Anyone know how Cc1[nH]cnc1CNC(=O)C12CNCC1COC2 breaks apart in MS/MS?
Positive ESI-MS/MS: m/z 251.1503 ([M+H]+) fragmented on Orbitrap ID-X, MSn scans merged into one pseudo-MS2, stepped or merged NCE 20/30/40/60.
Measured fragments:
mz,intensity
95.060,100
157.097,73
251.150,52
140.071,16
42.034,12
111.044,11
83.049,9
55.054,8
54.034,8
158.081,7
44.050,7
83.060,5
112.076,4
67.054,4
82.065,4
65.039,3
